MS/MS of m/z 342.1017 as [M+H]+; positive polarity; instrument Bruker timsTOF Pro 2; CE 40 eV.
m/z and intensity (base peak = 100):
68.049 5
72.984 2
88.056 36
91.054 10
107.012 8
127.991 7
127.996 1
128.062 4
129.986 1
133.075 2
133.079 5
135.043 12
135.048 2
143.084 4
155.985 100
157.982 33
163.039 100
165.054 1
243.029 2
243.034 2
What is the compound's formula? C15H17ClFN3O3. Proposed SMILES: C1C(F)CN(C(=O)c2cnc(OCC3CC3)c(Cl)c2)C1C(N)=O.
